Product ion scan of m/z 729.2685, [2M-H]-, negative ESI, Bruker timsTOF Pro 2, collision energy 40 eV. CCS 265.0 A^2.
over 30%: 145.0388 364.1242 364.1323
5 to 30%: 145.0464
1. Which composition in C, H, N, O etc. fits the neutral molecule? C20H19N3O4
2. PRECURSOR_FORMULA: C40H37N6O8-
3. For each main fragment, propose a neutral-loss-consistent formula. 364.1323 C20H18N3O4-, 145.0388 C8H5N2O-
4. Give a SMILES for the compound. O=C(CCn1ncc(=O)c2ccccc21)Nc1ccc2c(c1)OCCCO2
5. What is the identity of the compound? N-(3,4-dihydro-2H-1,5-benzodioxepin-7-yl)-3-(4-oxo-1,4-dihydrocinnolin-1-yl)propanamide
